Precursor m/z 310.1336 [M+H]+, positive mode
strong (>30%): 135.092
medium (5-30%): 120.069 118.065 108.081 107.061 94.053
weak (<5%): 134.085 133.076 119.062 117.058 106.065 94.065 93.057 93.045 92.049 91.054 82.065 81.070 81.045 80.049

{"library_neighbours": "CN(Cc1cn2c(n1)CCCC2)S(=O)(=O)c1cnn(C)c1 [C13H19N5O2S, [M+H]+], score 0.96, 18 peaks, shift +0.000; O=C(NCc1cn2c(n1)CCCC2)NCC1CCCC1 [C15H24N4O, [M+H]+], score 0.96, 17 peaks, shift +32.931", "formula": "C13H19N5O2S", "smiles": "Cc1nc(S(=O)(=O)NCc2cn3c(n2)CCCC3)cn1C", "instrument": "Bruker timsTOF Pro 2", "collision_energy": "60 eV", "ccs": "170.5"}
